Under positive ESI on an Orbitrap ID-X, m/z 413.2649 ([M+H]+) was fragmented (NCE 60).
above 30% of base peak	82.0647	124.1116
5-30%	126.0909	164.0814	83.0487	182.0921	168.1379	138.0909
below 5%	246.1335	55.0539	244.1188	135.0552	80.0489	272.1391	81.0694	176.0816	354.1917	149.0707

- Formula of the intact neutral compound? C22H32N6O2
- SMILES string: n1(C)nc(-c2nc(C3CC3)no2)c2c1CCN(C(=O)CC1CCN(C(C)C)CC1)C2
